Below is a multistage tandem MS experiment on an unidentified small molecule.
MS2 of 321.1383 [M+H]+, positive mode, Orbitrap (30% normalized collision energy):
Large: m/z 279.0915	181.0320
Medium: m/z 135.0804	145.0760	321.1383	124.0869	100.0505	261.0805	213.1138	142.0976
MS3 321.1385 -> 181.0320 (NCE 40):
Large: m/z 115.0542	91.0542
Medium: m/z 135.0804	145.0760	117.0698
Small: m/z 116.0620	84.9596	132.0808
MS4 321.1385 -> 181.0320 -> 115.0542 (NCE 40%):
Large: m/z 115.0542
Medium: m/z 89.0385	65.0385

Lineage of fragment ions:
C15H21N4O2S+ -(C6H12N4)-> C9H9O2S+ -(H2O2S)-> C9H7+
Suggest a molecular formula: C15H20N4O2S. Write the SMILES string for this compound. CC(C)n1ncnc1CNS(=O)(=O)c1ccc2c(c1)CCC2.
